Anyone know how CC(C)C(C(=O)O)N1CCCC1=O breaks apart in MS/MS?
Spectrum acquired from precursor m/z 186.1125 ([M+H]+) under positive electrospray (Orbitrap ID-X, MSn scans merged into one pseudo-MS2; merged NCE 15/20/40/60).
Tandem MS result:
41.039[6] <C3H5+>, 55.054[8] <C4H7+>, 69.033[25] <C4H5O+>, 72.081[7] <C4H10N+>, 86.060[14] <C4H8NO+>, 98.060[9] <C5H8NO+>, 140.107[100] <C8H14NO+>, 186.112[11] <C9H16NO3+>
